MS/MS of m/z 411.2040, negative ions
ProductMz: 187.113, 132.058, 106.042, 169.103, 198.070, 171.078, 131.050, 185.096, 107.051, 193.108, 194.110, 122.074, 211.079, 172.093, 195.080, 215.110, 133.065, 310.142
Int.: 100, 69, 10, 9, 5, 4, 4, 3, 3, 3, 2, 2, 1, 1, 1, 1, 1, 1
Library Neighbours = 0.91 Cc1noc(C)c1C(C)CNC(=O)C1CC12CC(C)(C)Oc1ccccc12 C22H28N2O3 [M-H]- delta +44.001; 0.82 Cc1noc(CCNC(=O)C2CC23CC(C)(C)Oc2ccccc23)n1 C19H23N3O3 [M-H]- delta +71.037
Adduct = [M+HCOO]-
Neutral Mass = 366.2056
Formula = C21H26N4O2
Fragments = 187.113 C13H15O-; 132.058 C7H6N3-; 106.042 C5H4N3-
Smiles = CC1(C)CC2(CC2C(=O)NCc2nnc3n2CCCC3)c2ccccc2O1
Instrument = Bruker timsTOF Pro 2
Collision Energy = 60 eV
Ccs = 201.0
